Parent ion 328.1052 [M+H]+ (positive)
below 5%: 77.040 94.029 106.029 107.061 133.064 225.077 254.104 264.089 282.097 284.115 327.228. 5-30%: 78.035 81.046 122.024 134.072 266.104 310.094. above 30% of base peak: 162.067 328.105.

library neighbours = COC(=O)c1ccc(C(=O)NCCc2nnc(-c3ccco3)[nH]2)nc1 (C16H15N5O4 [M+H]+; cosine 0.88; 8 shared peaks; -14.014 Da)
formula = C15H13N5O4
groups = carboxylic acid, amide, pyridine, furan
smiles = O=C(O)c1cccc(C(=O)NCCc2nnc(-c3ccco3)[nH]2)n1
name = 6-({2-[5-(furan-2-yl)-4H-1,2,4-triazol-3-yl]ethyl}carbamoyl)pyridine-2-carboxylic acid
instrument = Bruker timsTOF Pro 2
collision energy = stepped 20/40/60 eV
ccs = 177.9
